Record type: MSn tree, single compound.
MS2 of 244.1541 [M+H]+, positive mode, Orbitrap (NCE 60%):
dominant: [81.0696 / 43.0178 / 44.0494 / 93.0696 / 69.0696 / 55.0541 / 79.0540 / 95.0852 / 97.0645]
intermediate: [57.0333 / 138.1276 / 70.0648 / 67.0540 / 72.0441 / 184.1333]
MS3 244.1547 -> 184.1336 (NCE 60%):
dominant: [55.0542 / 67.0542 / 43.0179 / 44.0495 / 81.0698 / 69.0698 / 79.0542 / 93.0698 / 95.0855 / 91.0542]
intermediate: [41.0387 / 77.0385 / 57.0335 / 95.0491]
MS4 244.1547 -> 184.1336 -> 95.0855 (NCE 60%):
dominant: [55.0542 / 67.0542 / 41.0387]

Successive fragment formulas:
C12H22NO4+ -(C2H4O2)-> C10H18NO2+ -(C3H7NO2)-> C7H11+
Formula	C12H21NO4
Class	Lipids and lipid-like molecules > Fatty Acyls > Fatty acids and conjugates
Smiles	CC(=O)NC(C)C(=O)CCCCC(C)C(=O)O
